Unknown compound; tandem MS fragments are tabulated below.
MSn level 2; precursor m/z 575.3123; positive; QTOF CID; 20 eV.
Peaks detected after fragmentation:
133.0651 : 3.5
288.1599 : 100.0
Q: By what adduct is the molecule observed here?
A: [2M+H]+
Q: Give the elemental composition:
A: C17H21NO3
Q: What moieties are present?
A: ester; lactam; benzene ring
Q: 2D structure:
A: Cc1cc(C)cc(C(=O)OCC2CC(=O)N(C3CC3)C2)c1
